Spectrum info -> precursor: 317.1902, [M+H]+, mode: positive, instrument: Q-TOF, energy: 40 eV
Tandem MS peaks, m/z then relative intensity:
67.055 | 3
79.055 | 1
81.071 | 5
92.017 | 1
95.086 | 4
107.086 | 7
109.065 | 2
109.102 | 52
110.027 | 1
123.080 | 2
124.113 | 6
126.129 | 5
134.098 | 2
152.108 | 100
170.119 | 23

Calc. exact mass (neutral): 316.1821
Any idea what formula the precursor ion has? C15H29N2O3S+
Dominant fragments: 152.108 C9H14NO+, 126.129 C8H16N+, 124.113 C8H14N+, 109.102 C8H13+, 107.086 C8H11+, 95.086 C7H11+, 81.071 C6H9+, 67.055 C5H7+
m/z 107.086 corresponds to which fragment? C8H11+
What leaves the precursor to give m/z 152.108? C6H15NO2S
Predicted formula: C15H28N2O3S
RDB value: 3
What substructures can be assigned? urea; pyrrolidine
Candidate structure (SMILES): CC(C)(C)S(=O)(=O)CCNC(=O)N1CCC2CCCCC21
Proposed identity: N-[2-(2-methylpropane-2-sulfonyl)ethyl]-octahydro-1H-indole-1-carboxamide
